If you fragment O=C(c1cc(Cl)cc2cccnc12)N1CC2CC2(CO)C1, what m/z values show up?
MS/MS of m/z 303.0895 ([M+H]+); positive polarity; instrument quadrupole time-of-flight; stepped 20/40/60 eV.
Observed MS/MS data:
above 30% of base peak: 190.0061 162.0110 303.0898
5-30%: 127.0420 126.0343
below 5%: 207.0327 285.0799 154.0405 219.0331
